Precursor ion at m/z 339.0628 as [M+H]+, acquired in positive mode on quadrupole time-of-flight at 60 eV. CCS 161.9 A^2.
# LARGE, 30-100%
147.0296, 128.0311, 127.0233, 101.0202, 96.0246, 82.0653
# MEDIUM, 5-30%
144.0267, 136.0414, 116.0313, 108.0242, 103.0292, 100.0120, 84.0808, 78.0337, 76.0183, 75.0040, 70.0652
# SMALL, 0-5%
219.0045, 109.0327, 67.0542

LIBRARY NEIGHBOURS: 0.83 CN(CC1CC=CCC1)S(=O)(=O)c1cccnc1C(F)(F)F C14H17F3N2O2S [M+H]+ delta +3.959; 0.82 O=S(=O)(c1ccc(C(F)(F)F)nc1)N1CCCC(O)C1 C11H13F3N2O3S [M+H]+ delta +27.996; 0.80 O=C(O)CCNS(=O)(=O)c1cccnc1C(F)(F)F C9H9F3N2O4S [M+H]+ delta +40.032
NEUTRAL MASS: 338.0548
FORMULA: C12H13F3N2O4S
SMILES: FC(F)(F)c1ncccc1S(=O)(=O)N1CCCCC1C(=O)O
